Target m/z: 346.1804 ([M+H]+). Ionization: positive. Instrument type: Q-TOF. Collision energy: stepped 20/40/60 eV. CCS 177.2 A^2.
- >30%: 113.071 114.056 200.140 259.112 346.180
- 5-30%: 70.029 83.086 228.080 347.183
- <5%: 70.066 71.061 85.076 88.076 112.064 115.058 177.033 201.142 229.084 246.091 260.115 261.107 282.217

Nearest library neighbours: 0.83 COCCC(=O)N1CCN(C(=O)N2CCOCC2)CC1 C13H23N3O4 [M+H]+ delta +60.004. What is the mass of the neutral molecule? 345.1722. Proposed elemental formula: C15H27N3O4S. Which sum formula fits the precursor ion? C15H28N3O4S+. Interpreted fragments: 259.112 C11H19N2O3S+; 246.091 C9H16N3O3S+; 228.080 C9H14N3O2S+; 200.140 C9H18N3O2+; 114.056 C5H8NO2+; 113.071 C5H9N2O+; 83.086 C6H11+; 70.029 C3H4NO+. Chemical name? 4-[4-(cyclohexanesulfonyl)piperazine-1-carbonyl]morpholine. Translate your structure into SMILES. C1COCCN1C(=O)N1CCN(S(=O)(=O)C2CCCCC2)CC1.
